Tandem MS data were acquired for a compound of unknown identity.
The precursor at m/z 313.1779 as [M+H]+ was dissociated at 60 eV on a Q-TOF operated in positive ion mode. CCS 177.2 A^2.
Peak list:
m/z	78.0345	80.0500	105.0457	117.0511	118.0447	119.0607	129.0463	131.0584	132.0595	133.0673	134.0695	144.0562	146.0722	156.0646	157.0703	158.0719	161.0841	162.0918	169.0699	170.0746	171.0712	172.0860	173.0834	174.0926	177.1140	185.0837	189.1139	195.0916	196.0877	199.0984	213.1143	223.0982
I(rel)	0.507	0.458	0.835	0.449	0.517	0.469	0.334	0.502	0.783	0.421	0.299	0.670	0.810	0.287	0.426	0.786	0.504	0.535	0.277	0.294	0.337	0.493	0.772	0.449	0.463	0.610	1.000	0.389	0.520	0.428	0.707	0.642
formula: C16H20N6O
groups: nitrile; pyrrolidine
smiles: c1(N2CCC(c3nc(C)no3)C2)nnc(CC)c(CC)c1C#N
